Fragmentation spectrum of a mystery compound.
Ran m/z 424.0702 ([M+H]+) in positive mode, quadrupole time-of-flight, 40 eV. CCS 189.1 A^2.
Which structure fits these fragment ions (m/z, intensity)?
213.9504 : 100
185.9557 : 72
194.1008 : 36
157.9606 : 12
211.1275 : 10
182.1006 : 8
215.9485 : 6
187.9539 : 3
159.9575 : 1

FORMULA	C18H22BrN3O2S
GROUPS	amide; pyridine; thiazole; aryl bromide
SMILES	O=C(Cn1cc(Br)ccc1=O)NCCc1nc(C2CCCCC2)cs1
